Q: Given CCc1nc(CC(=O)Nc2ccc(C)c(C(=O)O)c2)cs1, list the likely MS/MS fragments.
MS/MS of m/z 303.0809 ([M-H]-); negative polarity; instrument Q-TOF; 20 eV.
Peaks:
strong (>30%): 126.038 303.083
medium (5-30%): 176.035
weak (<5%): 85.000
